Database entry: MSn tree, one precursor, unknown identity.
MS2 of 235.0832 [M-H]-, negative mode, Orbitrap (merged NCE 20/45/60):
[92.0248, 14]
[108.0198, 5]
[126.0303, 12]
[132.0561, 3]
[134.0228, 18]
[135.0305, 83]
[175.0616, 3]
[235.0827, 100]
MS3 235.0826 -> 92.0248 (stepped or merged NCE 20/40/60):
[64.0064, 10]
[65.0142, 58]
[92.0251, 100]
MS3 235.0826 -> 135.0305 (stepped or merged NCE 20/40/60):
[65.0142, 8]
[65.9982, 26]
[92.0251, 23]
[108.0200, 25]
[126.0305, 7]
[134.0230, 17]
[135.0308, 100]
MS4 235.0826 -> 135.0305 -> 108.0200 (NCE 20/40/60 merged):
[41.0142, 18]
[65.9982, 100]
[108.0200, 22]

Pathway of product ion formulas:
C10H11N4O3- -(C5H8O2)-> C5H3N4O- -(CHN)-> C4H2N3O-
FORMULA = C10H12N4O3
CLASS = Purine 2,3-dideoxyribonucleosides
SMILES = O=c1nc[nH]c2c1ncn2C1CCC(CO)O1
NAME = didanosine
